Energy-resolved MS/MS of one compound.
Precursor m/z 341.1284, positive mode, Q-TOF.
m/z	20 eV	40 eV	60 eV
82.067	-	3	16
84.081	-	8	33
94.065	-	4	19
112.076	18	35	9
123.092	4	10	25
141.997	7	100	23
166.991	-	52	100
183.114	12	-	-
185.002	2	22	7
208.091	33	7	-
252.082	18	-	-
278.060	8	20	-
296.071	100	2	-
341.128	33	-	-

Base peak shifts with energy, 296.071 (C12H14N3O4S+) first, then 166.991 (C6H3N2O2S+) at the top of the ramp.
Adduct: [M+H]+
Fragments: 296.071 C12H14N3O4S+, 278.060 C12H12N3O3S+, 252.082 C11H14N3O2S+, 208.091 C10H14N3S+, 185.002 C6H5N2O3S+, 183.114 C9H15N2O2+, 166.991 C6H3N2O2S+, 141.997 C5H4NO2S+
Formula: C14H20N4O4S
Smiles: N(C)(C)C(=O)N1CCC(C(=O)NCc2nc(C(=O)O)cs2)CC1
